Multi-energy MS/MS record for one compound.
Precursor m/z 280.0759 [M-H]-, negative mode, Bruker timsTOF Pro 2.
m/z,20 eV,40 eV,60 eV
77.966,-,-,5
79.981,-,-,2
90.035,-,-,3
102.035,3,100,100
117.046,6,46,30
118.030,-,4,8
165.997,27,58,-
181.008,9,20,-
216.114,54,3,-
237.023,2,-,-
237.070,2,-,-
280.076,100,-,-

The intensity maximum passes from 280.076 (C12H14N3O3S-) at low energy to 102.035 (C7H4N-) at high energy.
FRAGMENTS	181.008 C7H5N2O2S-; 165.997 C7H4NO2S-; 102.035 C7H4N-
FORMULA	C12H15N3O3S
SMILES	CC(C)C(NS(=O)(=O)c1cccc(C#N)c1)C(N)=O
